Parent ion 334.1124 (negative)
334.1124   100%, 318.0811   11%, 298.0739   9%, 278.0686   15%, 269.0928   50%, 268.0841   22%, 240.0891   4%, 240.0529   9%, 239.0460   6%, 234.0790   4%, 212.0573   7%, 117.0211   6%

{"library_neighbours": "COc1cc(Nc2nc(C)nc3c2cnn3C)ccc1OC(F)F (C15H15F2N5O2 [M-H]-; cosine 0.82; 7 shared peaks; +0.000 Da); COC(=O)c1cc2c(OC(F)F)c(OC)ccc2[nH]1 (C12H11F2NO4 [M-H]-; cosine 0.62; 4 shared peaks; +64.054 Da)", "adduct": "[M-H]-", "formula": "C15H15F2N5O2", "precursor_ion": "C15H14F2N5O2-", "fragments": "318.0811 C14H10F2N5O2-, 298.0739 C14H9FN5O2-, 278.0686 C14H8N5O2-, 269.0928 C13H11N5O2-, 268.0841 C13H10N5O2-, 240.0891 C12H10N5O-, 234.0790 C13H8N5-, 117.0211 C5HN4-", "smiles": "CCn1cnc2c(Nc3ccc(OC(F)F)c(OC)c3)ncnc21", "name": "N-[4-(difluoromethoxy)-3-methoxyphenyl]-9-ethyl-9H-purin-6-amine", "instrument": "Bruker timsTOF Pro 2", "collision_energy": "stepped 20/40/60 eV", "ccs": "180.8"}
